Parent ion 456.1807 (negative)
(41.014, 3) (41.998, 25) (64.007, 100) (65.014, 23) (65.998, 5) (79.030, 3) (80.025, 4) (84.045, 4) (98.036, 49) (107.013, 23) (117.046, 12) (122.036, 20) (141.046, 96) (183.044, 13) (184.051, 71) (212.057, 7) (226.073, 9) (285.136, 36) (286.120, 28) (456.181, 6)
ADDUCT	[M-H]-
FORMULA	C24H23N7O3
FRAGMENTS	226.073 C11H8N5O-; 212.057 C10H6N5O-; 141.046 C9H5N2-; 84.045 C4H6NO-; 41.998 CNO-
DIAGNOSTIC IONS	41.998 = cyanate
SMILES	O=C(Cn1cnc2c(nnn2-c2ccccc2)c1=O)NCc1ccccc1CN1CCCC1=O
INSTRUMENT	Orbitrap ID-X, MSn scans merged into one pseudo-MS2
COLLISION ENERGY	merged NCE 20/30/40/60
